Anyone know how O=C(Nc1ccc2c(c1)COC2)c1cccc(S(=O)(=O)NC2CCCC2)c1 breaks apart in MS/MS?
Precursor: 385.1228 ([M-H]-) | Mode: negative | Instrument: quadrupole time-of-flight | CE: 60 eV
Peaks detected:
LARGE, >30%: 148.044 [C5H10NO2S-]
MEDIUM, 5-30%: 63.963 [O2S-]; 64.971 [HO2S-]; 237.080 [C15H11NO2-]
SMALL, <5%: 92.027; 139.994 [C6H4O2S-]
